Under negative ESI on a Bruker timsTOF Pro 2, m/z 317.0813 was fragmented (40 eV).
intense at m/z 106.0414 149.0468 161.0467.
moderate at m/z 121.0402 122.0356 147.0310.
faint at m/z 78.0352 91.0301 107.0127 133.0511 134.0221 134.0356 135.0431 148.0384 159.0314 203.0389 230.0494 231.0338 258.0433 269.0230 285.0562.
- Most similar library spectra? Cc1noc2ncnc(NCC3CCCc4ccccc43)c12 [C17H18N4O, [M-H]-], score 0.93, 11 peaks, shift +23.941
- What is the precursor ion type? [M-H]-
- Calc. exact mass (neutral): 318.0884
- Which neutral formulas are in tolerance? C15H15ClN4O2 (+0.7 ppm), C13H19FN2O2S2 (+4.3 ppm), C11H8F2N10 (-4.9 ppm), C8H17F2N4O5P (-5.9 ppm), C16H10N6O2 (+6.5 ppm); 76 CHNOPSFCl formulas within 10 ppm
- Elemental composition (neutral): C15H15ClN4O2
- Product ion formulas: 161.0467 C7H5N4O-, 149.0468 C6H5N4O-, 147.0310 C6H3N4O-, 122.0356 C5H4N3O-, 106.0414 C5H4N3-
- Which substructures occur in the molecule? methoxy; benzene ring; pyrimidine; aryl chloride
- Compound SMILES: C(Nc1ncnc2onc(C)c12)C(OC)c1ccc(Cl)cc1
